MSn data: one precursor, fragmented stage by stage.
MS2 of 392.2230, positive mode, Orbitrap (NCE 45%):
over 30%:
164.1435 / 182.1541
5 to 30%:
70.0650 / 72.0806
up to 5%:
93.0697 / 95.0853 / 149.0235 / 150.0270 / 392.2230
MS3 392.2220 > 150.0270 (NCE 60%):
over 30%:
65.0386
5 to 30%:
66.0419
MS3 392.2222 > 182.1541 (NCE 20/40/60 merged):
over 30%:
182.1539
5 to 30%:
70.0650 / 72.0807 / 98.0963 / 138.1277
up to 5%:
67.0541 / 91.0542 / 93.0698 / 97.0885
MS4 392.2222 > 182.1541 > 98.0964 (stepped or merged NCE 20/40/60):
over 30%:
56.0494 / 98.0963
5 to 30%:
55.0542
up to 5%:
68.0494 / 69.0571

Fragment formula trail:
C25H30NO3+ -(C14H10O2)-> C11H20NO+ -(C5H8O)-> C6H12N+
ADDUCT: [M]+
FORMULA: C25H30NO3+
NAME: Trospium
SMILES: O=C(OC1CC2CCC(C1)[N+]21CCCC1)C(O)(c1ccccc1)c1ccccc1
